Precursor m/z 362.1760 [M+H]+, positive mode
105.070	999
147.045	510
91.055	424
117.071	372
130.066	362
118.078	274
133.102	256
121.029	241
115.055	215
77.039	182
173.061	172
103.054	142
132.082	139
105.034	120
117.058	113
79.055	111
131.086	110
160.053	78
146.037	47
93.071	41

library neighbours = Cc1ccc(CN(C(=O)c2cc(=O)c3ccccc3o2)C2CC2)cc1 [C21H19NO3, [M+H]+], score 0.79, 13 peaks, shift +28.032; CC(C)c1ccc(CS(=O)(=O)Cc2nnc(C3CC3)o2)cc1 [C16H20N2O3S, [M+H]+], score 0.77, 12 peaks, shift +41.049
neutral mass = 361.1678
formula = C23H23NO3
diagnostic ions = 91.055 = benzyl/tropylium, 77.039 = phenyl
smiles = c1(C(=O)N(Cc2ccc(C(C)C)cc2)C2CC2)cc(=O)c2ccccc2o1
instrument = Bruker timsTOF Pro 2
collision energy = 60 eV
ccs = 189.3
